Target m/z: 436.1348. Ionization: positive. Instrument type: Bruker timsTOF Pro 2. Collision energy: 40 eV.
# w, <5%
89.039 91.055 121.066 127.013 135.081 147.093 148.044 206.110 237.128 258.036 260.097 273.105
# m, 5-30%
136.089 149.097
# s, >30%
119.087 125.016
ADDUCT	[M+H]+
NEUTRAL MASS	435.1271
FORMULA	C22H26ClNO4S
FRAGMENTS	149.097 C10H13O+, 125.016 C7H6Cl+, 119.087 C9H11+
DIAGNOSTIC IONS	125.016 = chlorobenzyl, 91.055 = benzyl/tropylium
SMILES	Cc1cc(C)c(OCC(=O)N(Cc2cccc(Cl)c2)C2CCS(=O)(=O)C2)c(C)c1
NAME	N-[(3-chlorophenyl)methyl]-N-(1,1-dioxo-1lambda6-thiolan-3-yl)-2-(2,4,6-trimethylphenoxy)acetamide
